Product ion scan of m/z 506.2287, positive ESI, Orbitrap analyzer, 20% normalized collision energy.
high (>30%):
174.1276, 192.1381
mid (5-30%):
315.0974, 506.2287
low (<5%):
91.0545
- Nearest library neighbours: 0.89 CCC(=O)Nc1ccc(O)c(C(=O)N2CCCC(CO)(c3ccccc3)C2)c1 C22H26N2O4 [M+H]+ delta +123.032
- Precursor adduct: [M+H]+
- What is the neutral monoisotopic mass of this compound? 505.2213
- Which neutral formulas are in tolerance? C28H31N3O6 (+0.3 ppm), C22H45Cl2NO3S2 (-0.7 ppm), C14H33F6N9S2 (+1.9 ppm); 127 CHNOPSFCl formulas within 5 ppm
- Formula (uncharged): C28H31N3O6
- Calculated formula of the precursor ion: C28H32N3O6+
- MS2 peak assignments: 315.0974 C16H15N2O5+; 192.1381 C12H18NO+; 174.1276 C12H16N+
- Peaks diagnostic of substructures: 91.0545 = benzyl/tropylium
- What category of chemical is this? Piperidines / Benzylpiperidines
- Inferred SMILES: COC(=O)C1=C(C)NC(C)=C(C(=O)OC2CCCN(Cc3ccccc3)C2)C1c1cccc([N+](=O)[O-])c1
- Chemical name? Benidipine
